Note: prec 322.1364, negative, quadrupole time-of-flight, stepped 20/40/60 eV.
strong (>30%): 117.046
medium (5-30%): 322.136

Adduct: [M-H]-
Formula: C19H18FN3O
Fragments: 117.046 C7H5N2-
Groups: amide; benzene ring; imidazole; aryl fluoride
Smiles: O=C(NCCn1cnc2ccccc21)C1(c2ccc(F)cc2)CC1
